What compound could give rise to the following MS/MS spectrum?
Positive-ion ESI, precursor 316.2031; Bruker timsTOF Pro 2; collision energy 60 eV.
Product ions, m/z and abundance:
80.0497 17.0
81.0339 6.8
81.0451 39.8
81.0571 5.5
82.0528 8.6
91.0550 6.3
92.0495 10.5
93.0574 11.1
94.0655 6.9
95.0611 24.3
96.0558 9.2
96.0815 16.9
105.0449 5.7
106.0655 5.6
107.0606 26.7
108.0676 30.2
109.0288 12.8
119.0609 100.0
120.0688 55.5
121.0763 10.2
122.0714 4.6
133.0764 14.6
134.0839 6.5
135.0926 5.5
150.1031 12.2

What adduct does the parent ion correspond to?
[M+H]+
Determine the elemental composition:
C18H25N3O2
2D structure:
CCOc1ccc(OCCN2CCCC(c3ccn[nH]3)C2)cc1
